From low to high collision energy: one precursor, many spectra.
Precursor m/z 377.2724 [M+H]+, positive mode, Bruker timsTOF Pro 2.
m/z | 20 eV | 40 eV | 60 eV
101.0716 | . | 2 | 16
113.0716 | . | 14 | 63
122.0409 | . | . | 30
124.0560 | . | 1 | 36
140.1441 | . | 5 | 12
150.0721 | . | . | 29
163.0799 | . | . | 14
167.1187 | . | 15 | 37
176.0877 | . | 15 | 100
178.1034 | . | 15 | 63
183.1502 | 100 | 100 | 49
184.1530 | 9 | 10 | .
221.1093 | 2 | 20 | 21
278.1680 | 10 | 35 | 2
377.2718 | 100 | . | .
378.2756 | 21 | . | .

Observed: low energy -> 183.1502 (C10H19N2O+) base peak; high energy -> 176.0877 (C11H11FN+) base peak.
{"fragments": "278.1680 C15H21FN3O+; 221.1093 C12H14FN2O+; 183.1502 C10H19N2O+; 178.1034 C11H13FN+; 176.0877 C11H11FN+; 167.1187 C9H15N2O+; 163.0799 C10H10FN+; 150.0721 C9H9FN+", "formula": "C21H33FN4O", "name": "3-{[1-(4-fluorophenyl)pyrrolidin-3-yl]methyl}-1-[2-(2-methylpiperidin-1-yl)propyl]urea", "smiles": "CC1CCCCN1C(C)CNC(=O)NCC1CCN(c2ccc(F)cc2)C1"}
